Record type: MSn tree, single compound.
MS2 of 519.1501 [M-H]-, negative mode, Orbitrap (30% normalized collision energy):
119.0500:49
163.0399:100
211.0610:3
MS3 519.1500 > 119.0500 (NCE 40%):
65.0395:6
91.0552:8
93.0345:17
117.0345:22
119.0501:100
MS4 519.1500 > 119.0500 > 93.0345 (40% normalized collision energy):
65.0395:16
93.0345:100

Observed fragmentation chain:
C25H27O12- -(C17H20O11)-> C8H7O- -(C2H2)-> C6H5O-
Question: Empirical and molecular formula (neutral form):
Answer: C25H28O12
Question: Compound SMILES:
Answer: COc1cc(C(=O)OCC2OC(Oc3ccccc3C=CC(=O)O)C(O)C(O)C2O)cc(OC)c1OC
